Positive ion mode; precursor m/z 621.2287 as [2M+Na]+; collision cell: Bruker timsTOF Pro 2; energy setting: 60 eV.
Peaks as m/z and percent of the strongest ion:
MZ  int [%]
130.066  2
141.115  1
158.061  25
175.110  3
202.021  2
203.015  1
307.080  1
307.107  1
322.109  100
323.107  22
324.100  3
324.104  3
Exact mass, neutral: 299.1191
Fragment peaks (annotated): 322.109 C14H21NNaO4S+; 158.061 C5H13NNaOS+
What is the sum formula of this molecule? C14H21NO4S
Compound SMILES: COc1ccc(OC)c(S(=O)(=O)N2CCCCC2C)c1
